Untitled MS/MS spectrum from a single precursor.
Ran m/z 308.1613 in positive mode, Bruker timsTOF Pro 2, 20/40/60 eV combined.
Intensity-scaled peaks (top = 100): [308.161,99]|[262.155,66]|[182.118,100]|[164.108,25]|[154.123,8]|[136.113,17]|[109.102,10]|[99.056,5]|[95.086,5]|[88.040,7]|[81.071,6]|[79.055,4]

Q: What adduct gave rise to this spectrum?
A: [M+H]+
Q: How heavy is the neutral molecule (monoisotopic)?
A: 307.1532
Q: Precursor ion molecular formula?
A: C15H22N3O4+
Q: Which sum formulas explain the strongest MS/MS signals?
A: 262.155 C14H20N3O2+, 182.118 C10H16NO2+, 164.108 C10H14NO+
Q: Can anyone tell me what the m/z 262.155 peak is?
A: C14H20N3O2+
Q: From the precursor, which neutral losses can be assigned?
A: CH2O2 (formic acid (or H2O + CO)) to 262.155
Q: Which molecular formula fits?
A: C15H21N3O4
Q: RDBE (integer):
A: 7
Q: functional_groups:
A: carboxylic acid, amide, tertiary amine, pyrrolidine
Q: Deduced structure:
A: N1(CC(=O)Nc2cc(C)on2)C(C(=O)O)CC2CCCCC21
Q: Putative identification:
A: 1-{[(5-methyl-1,2-oxazol-3-yl)carbamoyl]methyl}-octahydro-1H-indole-2-carboxylic acid
